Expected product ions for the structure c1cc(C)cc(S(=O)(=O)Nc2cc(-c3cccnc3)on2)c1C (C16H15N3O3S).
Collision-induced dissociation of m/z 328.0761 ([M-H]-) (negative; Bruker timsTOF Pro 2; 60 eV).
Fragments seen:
strong (>30%): 121.0649 117.0451 [C7H5N2-] 105.0696 [C8H9-] 63.9615 [O2S-]
medium (5-30%): 169.0336 [C8H9O2S-] 158.0361 [C8H4N3O-] 135.0269 [C8H7S-]
weak (<5%): 170.0326 90.0323 77.9626
